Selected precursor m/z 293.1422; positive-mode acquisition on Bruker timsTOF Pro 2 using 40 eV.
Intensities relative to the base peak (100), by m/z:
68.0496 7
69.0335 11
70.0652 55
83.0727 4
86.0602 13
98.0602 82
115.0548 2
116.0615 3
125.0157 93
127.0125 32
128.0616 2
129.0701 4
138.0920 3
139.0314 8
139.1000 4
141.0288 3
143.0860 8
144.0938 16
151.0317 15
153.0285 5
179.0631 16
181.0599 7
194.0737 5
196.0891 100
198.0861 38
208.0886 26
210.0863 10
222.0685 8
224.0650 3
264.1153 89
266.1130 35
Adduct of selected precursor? [M+H]+
Formula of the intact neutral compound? C16H21ClN2O
Structural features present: amide, secondary amine, benzene ring, pyrrolidine, aryl chloride
Deduced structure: O=C(C1CCNC1)N1CCCC1Cc1ccccc1Cl
